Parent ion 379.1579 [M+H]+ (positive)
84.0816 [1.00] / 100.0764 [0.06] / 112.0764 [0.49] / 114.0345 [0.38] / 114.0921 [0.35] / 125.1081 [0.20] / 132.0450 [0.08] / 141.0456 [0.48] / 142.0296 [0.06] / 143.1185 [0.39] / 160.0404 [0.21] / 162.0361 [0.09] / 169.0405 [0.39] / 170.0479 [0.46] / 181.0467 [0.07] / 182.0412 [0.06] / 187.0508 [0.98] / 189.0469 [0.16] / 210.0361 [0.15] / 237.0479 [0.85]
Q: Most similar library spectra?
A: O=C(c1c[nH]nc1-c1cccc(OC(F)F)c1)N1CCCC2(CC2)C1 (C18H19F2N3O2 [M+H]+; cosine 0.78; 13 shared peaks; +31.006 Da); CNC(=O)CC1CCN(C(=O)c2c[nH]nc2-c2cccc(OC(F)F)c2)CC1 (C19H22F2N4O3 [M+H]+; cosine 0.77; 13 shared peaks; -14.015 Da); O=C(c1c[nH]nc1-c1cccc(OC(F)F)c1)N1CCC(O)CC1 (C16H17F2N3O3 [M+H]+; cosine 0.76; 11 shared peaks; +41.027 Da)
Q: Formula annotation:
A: C18H20F2N4O3
Q: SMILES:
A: CNC(=O)C1CCCN(C(=O)c2c[nH]nc2-c2cccc(OC(F)F)c2)C1
Q: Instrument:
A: Bruker timsTOF Pro 2
Q: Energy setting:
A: 60 eV
Q: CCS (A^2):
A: 183.0
